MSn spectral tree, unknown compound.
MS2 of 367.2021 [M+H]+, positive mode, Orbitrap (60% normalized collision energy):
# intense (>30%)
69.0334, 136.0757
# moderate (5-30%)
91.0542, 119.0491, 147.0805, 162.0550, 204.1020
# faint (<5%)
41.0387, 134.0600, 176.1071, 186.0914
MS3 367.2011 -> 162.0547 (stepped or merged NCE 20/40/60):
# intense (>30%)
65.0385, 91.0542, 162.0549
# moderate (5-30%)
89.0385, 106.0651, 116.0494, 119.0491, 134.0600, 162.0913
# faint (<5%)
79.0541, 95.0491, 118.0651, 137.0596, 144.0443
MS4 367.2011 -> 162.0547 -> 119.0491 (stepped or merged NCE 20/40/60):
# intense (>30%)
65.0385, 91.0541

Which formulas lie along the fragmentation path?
C22H27N2O3+ -(C13H19NO)-> C9H8NO2+ -(CHNO)-> C8H7O+
Q: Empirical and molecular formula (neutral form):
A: C22H26N2O3
Q: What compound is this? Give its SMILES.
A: CCC1Oc2cc(C(C)NCCc3ccc4c(c3)CCO4)ccc2NC1=O
